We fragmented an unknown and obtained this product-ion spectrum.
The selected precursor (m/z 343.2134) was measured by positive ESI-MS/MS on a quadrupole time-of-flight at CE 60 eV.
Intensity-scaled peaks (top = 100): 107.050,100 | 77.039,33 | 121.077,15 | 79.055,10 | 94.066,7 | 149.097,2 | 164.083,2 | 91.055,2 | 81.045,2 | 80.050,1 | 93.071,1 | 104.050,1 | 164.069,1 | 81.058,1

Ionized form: [M+H]+
Assigned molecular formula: C19H26N4O2
Output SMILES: CC(C)Oc1cccc(CN(C)C(=O)NC2CCc3[nH]ncc3C2)c1
